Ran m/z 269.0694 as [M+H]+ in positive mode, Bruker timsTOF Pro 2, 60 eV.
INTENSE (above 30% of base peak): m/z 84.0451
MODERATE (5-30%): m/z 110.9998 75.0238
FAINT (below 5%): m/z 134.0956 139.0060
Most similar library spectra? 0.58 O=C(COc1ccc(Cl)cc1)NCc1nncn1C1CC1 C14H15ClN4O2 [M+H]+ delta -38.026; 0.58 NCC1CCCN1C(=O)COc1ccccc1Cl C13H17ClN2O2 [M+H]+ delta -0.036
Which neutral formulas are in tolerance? C12H13ClN2O3 (+2.4 ppm), C10H12N4O3S (-3.3 ppm), C7H13FN4O4S (-7.6 ppm); 31 CHNOPSFCl formulas within 10 ppm
What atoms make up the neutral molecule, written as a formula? C12H13ClN2O3
Canonical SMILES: O=C1CC(NC(=O)COc2ccc(Cl)cc2)CN1
